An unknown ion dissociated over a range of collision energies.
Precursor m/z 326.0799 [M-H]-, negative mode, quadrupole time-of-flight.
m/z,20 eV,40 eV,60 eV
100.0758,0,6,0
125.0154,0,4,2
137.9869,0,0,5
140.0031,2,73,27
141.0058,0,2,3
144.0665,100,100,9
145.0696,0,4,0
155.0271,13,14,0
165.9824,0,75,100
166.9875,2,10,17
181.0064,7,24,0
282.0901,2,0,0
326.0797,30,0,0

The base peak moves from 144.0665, C6H10NO3-, at the lowest energy to 165.9824, C8H3ClO2-, at the highest.
Note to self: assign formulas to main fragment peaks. 181.0064 C9H6ClO2-; 165.9824 C8H3ClO2-; 155.0271 C8H8ClO-; 144.0665 C6H10NO3-; 140.0031 C7H5ClO-. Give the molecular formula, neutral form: C15H18ClNO5. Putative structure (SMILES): COc1ccc(Cl)cc1CC(=O)N1CCOC(CC(=O)O)C1.
